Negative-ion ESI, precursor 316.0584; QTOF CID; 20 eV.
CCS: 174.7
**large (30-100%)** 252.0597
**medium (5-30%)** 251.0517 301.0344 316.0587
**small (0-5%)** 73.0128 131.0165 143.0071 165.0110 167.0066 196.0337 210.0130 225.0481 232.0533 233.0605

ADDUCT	[M-H]-
FORMULA	C14H17ClFNO2S
NEUTRAL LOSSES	CH3 (a methyl radical) to 301.0344
RDBE	6
GROUPS	amide; benzene ring; aryl fluoride; aryl chloride
SMILES	CC(CS(C)=O)C(=O)NC1CC1c1ccc(Cl)c(F)c1
